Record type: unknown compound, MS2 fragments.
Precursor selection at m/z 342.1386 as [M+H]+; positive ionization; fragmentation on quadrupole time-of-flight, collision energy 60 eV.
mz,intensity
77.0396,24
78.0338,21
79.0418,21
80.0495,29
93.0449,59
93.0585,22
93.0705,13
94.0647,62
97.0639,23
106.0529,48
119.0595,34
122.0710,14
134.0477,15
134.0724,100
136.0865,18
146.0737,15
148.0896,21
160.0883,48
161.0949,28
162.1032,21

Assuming [M+H]+, what neutral mass results? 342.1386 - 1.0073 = 341.1313 Da.
Mass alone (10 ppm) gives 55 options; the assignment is C17H19N5OS, error +0.9 ppm, RDBE 11.
Fragment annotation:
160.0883 C9H10N3+, loss of C8H10N2OS
134.0724 C7H8N3+, loss of C10H12N2OS
119.0595 C7H7N2+, loss of C10H13N3OS
106.0529 C6H6N2+, loss of C11H14N3OS
93.0449 C5H5N2+, loss of C12H15N3OS
Rough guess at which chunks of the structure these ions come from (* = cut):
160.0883 *Cc1nnc(C2CC2)n1C1CC1
119.0595 *c1ccc2nc(*)[nH]c2c1
So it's COc1ccc2nc(SCc3nnc(C4CC4)n3C3CC3)[nH]c2c1, which fits C17H19N5OS.
